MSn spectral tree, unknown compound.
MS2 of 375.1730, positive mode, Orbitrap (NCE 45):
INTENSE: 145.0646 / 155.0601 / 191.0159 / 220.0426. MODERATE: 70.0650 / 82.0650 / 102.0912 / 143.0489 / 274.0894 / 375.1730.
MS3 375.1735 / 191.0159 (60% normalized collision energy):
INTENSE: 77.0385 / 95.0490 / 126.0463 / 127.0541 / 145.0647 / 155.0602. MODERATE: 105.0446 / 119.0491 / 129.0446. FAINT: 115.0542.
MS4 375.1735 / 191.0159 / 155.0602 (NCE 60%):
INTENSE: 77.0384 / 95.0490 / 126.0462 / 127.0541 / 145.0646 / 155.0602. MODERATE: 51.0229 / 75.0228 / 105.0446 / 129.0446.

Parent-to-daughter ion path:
C20H27N2O3S+, minus C10H20N2O gives C10H7O2S+
adduct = [M+H]+
formula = C20H26N2O3S
smiles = COC1CCN(C2CCN(S(=O)(=O)c3cccc4ccccc34)CC2)C1
